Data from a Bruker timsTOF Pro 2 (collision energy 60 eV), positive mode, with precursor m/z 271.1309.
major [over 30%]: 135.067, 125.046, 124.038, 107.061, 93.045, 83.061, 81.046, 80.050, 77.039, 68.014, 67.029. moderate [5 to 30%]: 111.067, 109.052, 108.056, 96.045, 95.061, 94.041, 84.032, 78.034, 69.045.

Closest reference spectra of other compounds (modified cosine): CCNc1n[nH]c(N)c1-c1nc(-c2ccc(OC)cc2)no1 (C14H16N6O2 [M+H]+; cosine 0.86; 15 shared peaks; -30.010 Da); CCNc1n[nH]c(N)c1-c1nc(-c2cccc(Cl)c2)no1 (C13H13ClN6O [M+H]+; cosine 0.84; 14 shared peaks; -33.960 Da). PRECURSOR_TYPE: [M+H]+. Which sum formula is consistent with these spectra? C13H14N6O. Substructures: benzene ring; pyrazole. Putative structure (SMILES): CCNc1n[nH]c(N)c1-c1nc(-c2ccccc2)no1.
